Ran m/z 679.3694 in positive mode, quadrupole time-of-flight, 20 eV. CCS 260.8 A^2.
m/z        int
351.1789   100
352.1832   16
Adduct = [2M+Na]+
Neutral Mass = 328.1899
Formula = C18H24N4O2
Precursor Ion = C36H48N8NaO4+
Fragments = 351.1789 C18H24N4NaO2+
